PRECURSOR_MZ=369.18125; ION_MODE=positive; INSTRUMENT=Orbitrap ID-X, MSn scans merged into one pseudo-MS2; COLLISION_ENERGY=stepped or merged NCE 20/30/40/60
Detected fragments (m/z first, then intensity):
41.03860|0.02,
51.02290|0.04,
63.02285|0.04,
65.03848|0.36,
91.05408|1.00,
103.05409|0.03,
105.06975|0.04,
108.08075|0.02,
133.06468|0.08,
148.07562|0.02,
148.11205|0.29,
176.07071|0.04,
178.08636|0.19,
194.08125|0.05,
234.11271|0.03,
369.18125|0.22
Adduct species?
[M+H]+
If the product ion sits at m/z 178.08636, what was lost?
C11H13NO2
Do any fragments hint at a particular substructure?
91.05408 = benzyl/tropylium
Identify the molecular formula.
C21H24N2O4
Which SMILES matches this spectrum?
CC1(C)OC(C(=O)NCc2ccccc2)C(C(=O)NCc2ccccc2)O1
